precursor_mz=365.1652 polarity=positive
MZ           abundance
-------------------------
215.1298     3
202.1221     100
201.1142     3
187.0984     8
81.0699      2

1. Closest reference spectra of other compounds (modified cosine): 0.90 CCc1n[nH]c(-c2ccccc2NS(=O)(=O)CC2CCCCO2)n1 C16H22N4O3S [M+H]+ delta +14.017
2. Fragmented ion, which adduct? [M+H]+
3. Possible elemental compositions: C22H21FN2O2 (-2.1 ppm), C17H24N4O3S (+2.8 ppm), C16H26ClF5O (-3.6 ppm), C18H17FN8 (+5.2 ppm), C21H26ClFO2 (-7.2 ppm); 76 CHNOPSFCl formulas within 10 ppm
4. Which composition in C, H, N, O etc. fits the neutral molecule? C17H24N4O3S
5. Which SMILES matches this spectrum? CC(C)c1n[nH]c(-c2ccccc2NS(=O)(=O)CC2CCCCO2)n1
6. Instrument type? Bruker timsTOF Pro 2
7. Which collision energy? 40 eV
8. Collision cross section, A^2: 184.6
